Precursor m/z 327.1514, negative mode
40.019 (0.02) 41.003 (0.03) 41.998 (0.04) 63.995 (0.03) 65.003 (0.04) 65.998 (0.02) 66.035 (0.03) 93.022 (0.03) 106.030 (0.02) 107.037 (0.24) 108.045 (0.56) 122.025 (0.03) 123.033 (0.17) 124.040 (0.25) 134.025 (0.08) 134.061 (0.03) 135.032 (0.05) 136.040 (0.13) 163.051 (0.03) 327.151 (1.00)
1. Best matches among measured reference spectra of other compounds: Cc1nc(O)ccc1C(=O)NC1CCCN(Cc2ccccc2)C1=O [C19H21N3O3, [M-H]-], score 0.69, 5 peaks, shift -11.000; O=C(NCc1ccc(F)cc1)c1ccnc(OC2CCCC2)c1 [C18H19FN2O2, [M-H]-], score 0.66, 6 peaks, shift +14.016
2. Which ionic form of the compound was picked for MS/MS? [M-H]-
3. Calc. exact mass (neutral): 328.1587
4. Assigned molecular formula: C19H21FN2O2
5. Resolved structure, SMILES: Cc1cc(=O)[nH]cc1C(=O)N1CCCC(c2ccc(F)cc2)CC1
6. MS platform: Orbitrap ID-X, MSn scans merged into one pseudo-MS2
7. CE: merged NCE 20/40/60
